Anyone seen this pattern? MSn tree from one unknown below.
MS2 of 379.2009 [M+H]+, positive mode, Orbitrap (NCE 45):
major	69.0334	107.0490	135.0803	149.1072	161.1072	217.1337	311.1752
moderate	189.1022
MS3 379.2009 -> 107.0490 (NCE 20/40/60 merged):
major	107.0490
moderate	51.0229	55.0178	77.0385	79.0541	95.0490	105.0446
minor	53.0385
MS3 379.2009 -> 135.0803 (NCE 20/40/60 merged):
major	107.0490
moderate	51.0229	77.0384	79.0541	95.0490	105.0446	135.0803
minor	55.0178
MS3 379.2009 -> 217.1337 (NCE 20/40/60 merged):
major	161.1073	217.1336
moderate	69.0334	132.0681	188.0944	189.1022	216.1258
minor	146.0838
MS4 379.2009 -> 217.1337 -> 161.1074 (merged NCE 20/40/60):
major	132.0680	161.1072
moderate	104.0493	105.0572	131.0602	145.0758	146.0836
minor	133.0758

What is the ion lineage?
C23H27N2O3+ -(C16H20N2O2)-> C7H7O+
C23H27N2O3+ -(C14H16N2O2)-> C9H11O+
C23H27N2O3+ -(C10H10O2)-> C13H17N2O+ -(C3H4O)-> C10H13N2+
So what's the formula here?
C23H26N2O3
Translate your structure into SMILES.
CCOc1ccc(CC(=O)Nc2ccc3c(c2)CCCN3C(=O)C2CC2)cc1
